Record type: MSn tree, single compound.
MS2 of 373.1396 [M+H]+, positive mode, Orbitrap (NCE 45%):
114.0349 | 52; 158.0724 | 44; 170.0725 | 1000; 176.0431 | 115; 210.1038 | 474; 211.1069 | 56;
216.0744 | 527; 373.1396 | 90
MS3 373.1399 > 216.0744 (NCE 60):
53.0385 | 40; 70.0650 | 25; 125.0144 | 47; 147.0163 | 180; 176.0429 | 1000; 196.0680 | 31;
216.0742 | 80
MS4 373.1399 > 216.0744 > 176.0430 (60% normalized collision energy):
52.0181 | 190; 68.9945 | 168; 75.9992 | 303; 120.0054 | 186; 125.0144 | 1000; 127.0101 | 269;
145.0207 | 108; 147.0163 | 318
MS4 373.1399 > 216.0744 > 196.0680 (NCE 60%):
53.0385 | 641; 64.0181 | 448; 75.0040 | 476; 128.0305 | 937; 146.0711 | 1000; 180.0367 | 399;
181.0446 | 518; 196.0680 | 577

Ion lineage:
C15H17F4N6O+ -(C6H8FN3O)-> C9H9F3N3+ -(C3H4)-> C6H5F3N3+
C15H17F4N6O+ -(C6H8FN3O)-> C9H9F3N3+ -(FH)-> C9H8F2N3+
formula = C15H16F4N6O
smiles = Cc1nc(N(C)CC2CN(c3cc(C(F)(F)F)ncn3)C2)[nH]c(=O)c1F
